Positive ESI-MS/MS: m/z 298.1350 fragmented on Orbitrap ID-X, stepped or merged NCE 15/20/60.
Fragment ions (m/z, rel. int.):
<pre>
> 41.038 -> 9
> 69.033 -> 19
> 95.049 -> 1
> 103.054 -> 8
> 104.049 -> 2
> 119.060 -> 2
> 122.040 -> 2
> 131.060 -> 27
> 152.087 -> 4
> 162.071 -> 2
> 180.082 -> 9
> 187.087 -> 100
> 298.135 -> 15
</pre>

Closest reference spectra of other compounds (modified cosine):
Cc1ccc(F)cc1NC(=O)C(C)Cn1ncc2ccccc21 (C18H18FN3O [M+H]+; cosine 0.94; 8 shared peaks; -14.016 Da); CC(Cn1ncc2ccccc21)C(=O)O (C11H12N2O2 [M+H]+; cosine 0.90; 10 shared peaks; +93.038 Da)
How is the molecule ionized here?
[M+H]+
Formulas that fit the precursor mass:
C17H16FN3O (-0.1 ppm), C10H24N3O3PS (+0.4 ppm), C9H17F6N3O (+0.5 ppm), C19H20ClN (-2.4 ppm), C14H17F2N3O2 (-3.9 ppm); 11 CHNOPSFCl formulas within 5 ppm
MolecularFormula:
C17H16FN3O
Deduce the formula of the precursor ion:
C17H17FN3O+
Tentative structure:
CC(Cn1ncc2ccccc21)C(=O)Nc1ccc(F)cc1
